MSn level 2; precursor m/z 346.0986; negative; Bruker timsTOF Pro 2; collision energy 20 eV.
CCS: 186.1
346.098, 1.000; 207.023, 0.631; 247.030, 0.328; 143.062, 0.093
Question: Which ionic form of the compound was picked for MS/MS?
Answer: [M-H]-
Question: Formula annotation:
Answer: C15H17N5O3S
Question: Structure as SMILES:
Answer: CC(C)(C)c1nc(NS(=O)(=O)c2cnn(-c3ccccc3)c2)no1
Question: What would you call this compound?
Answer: N-(5-tert-butyl-1,2,4-oxadiazol-3-yl)-1-phenyl-1H-pyrazole-4-sulfonamide
